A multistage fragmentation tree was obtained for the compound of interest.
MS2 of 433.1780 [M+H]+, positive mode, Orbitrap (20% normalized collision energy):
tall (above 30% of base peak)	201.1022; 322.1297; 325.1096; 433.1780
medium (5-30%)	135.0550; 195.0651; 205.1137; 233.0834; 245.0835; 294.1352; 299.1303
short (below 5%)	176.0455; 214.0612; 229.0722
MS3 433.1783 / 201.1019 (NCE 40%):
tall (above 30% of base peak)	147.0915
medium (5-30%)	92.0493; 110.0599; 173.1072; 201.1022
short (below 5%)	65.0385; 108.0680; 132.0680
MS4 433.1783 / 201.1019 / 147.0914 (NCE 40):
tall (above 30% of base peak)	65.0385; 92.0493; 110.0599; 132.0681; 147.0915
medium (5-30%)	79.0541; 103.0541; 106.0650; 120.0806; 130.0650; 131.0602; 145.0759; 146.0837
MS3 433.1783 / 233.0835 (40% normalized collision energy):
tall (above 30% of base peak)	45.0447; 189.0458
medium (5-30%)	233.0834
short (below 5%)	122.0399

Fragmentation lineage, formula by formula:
C23H22FN6O2+, minus C11H9FN4O gives C12H13N2O+, minus C3H2O gives C9H11N2+
What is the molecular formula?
C23H21FN6O2
Annotation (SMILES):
Cc1cccc(NC(=O)C2CCCN(c3ncnc4onc(-c5ccc(F)cc5)c34)C2)n1
